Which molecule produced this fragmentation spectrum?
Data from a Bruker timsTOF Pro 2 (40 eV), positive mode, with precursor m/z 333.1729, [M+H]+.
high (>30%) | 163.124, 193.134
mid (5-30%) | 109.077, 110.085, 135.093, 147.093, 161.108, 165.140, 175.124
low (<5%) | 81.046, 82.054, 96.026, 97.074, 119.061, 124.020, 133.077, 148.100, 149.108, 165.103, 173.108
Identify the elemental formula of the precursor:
C17H22FN4O2+
Give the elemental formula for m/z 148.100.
C9H12N2+
Neutral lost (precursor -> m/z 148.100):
C8H10FN2O2
Which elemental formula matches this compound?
C17H21FN4O2
Sum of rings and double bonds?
9
SMILES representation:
CCn1ccnc1C(NC(=O)c1ccc(F)cn1)C1CCOCC1
